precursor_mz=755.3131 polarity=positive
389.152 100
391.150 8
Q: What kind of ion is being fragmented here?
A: [2M+Na]+
Q: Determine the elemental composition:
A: C18H26N2O4S
Q: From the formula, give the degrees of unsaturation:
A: 7
Q: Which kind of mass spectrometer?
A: Bruker timsTOF Pro 2
Q: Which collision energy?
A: 40 eV
Q: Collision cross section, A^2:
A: 269.9
